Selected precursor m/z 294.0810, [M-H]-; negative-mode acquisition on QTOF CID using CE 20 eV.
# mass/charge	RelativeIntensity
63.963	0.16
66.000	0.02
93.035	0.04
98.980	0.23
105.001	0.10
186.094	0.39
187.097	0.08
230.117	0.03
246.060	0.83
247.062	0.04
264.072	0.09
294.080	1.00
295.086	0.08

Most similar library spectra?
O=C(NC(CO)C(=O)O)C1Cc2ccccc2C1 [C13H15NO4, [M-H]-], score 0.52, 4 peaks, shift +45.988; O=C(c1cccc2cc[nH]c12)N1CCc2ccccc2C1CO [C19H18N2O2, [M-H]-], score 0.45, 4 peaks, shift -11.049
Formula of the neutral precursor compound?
C14H17NO4S
Write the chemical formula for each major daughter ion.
246.060 C13H12NO2S-; 186.094 C12H12NO-; 98.980 C3HNOS-
Substructures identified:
amide, sulfone, benzene ring
Can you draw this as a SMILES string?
O=C(NC1CCCOc2ccccc21)C1CS(=O)(=O)C1
